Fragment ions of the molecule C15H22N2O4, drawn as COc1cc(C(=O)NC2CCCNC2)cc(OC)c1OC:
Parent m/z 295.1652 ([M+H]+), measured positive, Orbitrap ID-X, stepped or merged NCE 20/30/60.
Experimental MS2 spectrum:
Tall (over 30%)	195.065 [C10H11O4+]; 295.166 [C15H23N2O4+]
Medium (5 to 30%)	84.081 [C5H10N+]; 152.047 [C8H8O3+]; 139.075 [C8H11O2+]; 167.070 [C9H11O3+]; 124.052 [C7H8O2+]; 79.054
Short (up to 5%)	109.065 [C7H9O+]; 122.036 [C7H6O2+]; 81.033 [C5H5O+]; 95.049 [C6H7O+]
